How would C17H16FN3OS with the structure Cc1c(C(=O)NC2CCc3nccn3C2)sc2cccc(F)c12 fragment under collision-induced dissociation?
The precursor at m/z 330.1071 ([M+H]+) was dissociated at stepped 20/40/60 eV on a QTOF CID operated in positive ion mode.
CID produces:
81.0459 3
82.0535 6 C4H6N2+
95.0612 5
106.0532 5
119.0611 5
121.0768 20
139.0874 14
145.0114 6
165.0178 27 C9H6FS+
193.0129 62 C10H6FOS+
330.1080 100 C17H17FN3OS+
CCS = 178.4
